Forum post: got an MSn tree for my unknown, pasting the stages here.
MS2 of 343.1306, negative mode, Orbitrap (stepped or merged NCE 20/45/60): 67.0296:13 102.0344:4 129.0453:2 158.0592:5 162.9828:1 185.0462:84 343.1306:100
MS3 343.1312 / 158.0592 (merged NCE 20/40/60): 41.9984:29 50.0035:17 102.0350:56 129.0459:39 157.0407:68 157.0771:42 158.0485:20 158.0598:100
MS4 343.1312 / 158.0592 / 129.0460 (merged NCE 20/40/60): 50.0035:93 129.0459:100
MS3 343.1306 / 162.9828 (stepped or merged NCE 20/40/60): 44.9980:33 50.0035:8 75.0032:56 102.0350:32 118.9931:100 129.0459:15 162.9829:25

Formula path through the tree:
C19H15N6O-, minus C11H9N2O gives C8H6N4-, minus HN2 gives C8H5N2-
Adduct	[M-H]-
Formula	C19H16N6O
Name	4-[(1H-pyrazol-1-yl)methyl]-N-[3-(pyridin-4-yl)-1H-pyrazol-5-yl]benzamide
Smiles	O=C(Nc1cc(-c2ccncc2)[nH]n1)c1ccc(Cn2cccn2)cc1
